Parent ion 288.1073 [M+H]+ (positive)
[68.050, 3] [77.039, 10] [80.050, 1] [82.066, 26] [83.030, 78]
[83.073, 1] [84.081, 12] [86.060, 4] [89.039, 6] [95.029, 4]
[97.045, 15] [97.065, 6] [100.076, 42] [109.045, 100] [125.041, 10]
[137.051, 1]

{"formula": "C13H18FNO3S", "fragments": "109.045 C7H6F+; 100.076 C5H10NO+; 82.066 C5H8N+", "smiles": "COC1CCN(S(=O)(=O)c2ccc(C)cc2F)CC1", "instrument": "Bruker timsTOF Pro 2", "collision_energy": "60 eV", "ccs": "158.9"}
